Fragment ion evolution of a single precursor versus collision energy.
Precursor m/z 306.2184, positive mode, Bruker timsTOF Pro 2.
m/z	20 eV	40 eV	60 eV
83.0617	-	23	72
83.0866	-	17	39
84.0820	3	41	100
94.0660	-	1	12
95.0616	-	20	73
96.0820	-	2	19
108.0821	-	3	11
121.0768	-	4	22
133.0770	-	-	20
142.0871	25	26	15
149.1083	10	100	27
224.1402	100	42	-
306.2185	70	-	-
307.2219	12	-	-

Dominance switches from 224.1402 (C11H18N3O2+) to 84.0820 (C5H10N+) across the collision energy range.
{"adduct": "[M+H]+", "fragments": "224.1402 C11H18N3O2+, 149.1083 C9H13N2+, 142.0871 C7H12NO2+, 133.0770 C8H9N2+, 121.0768 C7H9N2+, 108.0821 C7H10N+, 96.0820 C6H10N+, 95.0616 C5H7N2+", "formula": "C17H27N3O2", "smiles": "C1CCCN(C(=O)COC2CCCCC2)C1c1ccnn1C"}
